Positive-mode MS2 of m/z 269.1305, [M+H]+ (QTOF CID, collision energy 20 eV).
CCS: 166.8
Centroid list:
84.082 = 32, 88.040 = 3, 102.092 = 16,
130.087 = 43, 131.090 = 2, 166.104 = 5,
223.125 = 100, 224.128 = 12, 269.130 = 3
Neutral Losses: CH2O2 (formic acid (or H2O + CO)) to 223.125
Formula: C13H17FN2O3
Smiles: CCCC(NCC(=O)Nc1cccc(F)c1)C(=O)O
Name: 2-({[(3-fluorophenyl)carbamoyl]methyl}amino)pentanoic acid
